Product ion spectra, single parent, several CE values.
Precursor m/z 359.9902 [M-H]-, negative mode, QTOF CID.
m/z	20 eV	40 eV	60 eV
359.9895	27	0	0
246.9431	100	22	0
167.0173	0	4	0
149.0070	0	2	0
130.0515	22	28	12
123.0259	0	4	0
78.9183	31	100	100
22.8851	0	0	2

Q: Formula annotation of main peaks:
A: 130.0515 C5H8NO3-, 78.9183 Br-
Q: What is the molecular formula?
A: C13H16BrNO4S
Q: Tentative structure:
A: C1CN(C(=O)CCCc2ccc(Br)s2)C(C(=O)O)CO1
